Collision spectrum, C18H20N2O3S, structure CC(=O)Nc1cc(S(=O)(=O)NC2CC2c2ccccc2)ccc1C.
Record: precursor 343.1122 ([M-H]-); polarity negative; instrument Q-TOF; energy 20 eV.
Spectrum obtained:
(343.1127 100%) [C18H19N2O3S-]
(212.0388 100%) [C9H10NO3S-]
(301.1027 20%) [C16H17N2O2S-]
(148.0770 15%) [C9H10NO-]
(147.0690 5%) [C9H9NO-]
(170.0279 5%) [C7H8NO2S-]
Ion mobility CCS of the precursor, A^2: 179.4
